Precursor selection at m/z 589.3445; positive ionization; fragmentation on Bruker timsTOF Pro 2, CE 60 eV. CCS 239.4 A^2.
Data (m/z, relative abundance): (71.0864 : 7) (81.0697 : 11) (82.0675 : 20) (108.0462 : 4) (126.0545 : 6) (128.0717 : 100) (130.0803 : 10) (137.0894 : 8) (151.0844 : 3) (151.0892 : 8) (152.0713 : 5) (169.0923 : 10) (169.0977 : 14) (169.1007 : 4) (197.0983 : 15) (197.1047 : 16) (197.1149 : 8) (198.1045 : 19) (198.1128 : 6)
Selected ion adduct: [2M+H]+
Proposed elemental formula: C14H22N4O3
Structural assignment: CC(C)CCC(=O)NC1CC(C(=O)O)CC1n1ccnn1
